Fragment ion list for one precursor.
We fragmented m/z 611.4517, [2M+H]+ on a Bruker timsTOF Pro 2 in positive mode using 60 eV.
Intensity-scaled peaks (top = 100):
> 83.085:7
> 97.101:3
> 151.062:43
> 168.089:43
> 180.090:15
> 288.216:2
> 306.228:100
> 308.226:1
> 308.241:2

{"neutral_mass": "305.2216", "precursor_ion": "C32H55N10O2+", "fragments": "306.228 C16H28N5O+, 180.090 C7H10N5O+, 168.089 C6H10N5O+, 151.062 C6H7N4O+, 97.101 C7H13+, 83.085 C6H11+", "formula": "C16H27N5O", "rdbe": "6", "groups": "amide; aniline nitrogen; pyrrolidine", "smiles": "N1(C(=O)c2nc3n(n2)CCCN3)CCCC1(CCC)CCC"}
